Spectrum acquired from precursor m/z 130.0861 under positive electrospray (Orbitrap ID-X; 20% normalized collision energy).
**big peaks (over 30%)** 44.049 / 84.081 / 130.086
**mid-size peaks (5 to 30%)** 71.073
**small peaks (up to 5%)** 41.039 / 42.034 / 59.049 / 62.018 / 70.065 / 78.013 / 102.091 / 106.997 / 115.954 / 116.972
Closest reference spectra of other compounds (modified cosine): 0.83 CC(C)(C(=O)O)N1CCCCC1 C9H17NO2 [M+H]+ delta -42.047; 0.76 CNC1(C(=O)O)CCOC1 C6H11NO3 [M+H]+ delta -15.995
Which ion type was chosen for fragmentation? [M+H]+
Formulas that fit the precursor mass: C6H11NO2 (-1.2 ppm)
MolecularFormula: C6H11NO2
Fragmentation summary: 102.091 C5H12NO+; 84.081 C5H10N+; 71.073 C4H9N+; 44.049 C2H6N+; 42.034 C2H4N+
Functional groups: carboxylic acid, tertiary amine
Identify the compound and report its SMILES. CN(CC(=O)O)C1CC1
